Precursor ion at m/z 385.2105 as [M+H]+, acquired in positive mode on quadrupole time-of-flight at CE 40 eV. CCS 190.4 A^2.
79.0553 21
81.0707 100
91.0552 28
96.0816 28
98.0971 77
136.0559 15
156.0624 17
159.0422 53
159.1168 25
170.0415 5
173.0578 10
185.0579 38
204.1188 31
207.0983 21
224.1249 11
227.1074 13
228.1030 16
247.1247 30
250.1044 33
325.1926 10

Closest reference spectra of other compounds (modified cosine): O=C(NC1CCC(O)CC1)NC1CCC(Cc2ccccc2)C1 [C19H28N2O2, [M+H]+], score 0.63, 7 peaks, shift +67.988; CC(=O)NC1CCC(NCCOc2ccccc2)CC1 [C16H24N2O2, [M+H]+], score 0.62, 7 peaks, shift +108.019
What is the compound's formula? C20H27F3N2O2
Suggested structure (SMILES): O=C(NCC1(c2cccc(C(F)(F)F)c2)CCCC1)NC1CCC(O)CC1
